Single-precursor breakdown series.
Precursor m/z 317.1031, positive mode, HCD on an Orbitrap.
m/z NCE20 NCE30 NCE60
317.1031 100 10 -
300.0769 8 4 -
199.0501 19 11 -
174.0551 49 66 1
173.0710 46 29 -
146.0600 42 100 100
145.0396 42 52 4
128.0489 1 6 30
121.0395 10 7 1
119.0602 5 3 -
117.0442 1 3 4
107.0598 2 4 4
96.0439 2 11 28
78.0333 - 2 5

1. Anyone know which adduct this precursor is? [M+H]+
2. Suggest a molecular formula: C18H12N4O2
3. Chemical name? N-[3-(PYRIDIN-2-YL)-1,2-OXAZOL-5-YL]ISOQUINOLINE-1-CARBOXAMIDE
4. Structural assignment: O=C(Nc1cc(-c2ccccn2)no1)c1nccc2ccccc12
